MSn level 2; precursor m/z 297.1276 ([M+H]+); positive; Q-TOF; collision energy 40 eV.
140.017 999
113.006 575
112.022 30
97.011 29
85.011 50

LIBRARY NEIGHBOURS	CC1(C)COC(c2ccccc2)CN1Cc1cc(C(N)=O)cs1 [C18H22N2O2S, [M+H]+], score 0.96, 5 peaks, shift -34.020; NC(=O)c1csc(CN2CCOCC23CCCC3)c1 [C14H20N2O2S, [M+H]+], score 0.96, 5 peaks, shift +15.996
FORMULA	C14H20N2O3S
FRAGMENTS	140.017 C6H6NOS+, 113.006 C5H5OS+, 85.011 C4H5S+
RDBE	6
SMILES	COC(=O)CC1CCCCN1Cc1cc(C(N)=O)cs1
NAME	methyl 2-{1-[(4-carbamoylthiophen-2-yl)methyl]piperidin-2-yl}acetate
